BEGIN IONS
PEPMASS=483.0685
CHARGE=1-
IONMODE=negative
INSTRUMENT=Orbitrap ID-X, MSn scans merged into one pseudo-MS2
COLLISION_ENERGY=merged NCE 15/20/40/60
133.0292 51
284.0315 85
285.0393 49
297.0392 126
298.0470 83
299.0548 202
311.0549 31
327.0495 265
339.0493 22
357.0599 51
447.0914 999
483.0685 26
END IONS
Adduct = [M+Cl]-
Formula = C21H20O11
Precursor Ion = C21H20ClO11-
Fragments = 447.0914 C21H19O11-, 133.0292 C8H5O2-
Class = Flavonoids / Flavonoid glycosides
Np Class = Shikimates and Phenylpropanoids / Flavonoids
Smiles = O=c1cc(-c2ccc(O)c(O)c2)oc2c(C3OC(CO)C(O)C(O)C3O)c(O)cc(O)c12
Name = Orientin
Reported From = Passiflora incarnata, Vitex polygama and 91 more
